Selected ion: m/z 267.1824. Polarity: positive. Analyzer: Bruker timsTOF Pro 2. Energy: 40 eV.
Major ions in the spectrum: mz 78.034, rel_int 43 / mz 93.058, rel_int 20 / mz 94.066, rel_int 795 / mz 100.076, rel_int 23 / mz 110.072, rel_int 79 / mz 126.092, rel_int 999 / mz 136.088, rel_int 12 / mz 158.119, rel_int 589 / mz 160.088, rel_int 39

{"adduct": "[M+H]+", "formula": "C13H22N4O2", "smiles": "COC1CC(c2nc(C3CC3)n[nH]2)N(CCOC)C1"}
